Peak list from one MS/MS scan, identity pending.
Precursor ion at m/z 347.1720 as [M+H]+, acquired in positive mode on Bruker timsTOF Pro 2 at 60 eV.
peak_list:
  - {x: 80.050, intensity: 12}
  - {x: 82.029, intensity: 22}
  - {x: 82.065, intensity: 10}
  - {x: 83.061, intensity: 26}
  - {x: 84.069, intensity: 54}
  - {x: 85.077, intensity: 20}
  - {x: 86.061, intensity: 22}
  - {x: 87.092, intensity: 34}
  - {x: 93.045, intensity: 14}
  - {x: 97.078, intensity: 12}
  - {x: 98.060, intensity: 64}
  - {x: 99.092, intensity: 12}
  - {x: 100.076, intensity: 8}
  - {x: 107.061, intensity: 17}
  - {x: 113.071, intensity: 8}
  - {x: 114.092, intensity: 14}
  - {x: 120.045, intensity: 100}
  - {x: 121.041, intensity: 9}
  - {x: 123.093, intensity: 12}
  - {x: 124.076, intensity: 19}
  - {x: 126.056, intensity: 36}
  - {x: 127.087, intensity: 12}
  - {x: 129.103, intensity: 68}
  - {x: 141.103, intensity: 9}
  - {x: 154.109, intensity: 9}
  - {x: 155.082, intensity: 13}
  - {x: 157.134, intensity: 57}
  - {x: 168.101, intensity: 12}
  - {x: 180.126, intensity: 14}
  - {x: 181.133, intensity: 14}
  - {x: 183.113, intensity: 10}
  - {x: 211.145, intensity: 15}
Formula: C17H22N4O4
Smiles: C(CC(=O)N1CCN(C2CCOC2)CC1)c1nc(-c2ccco2)no1
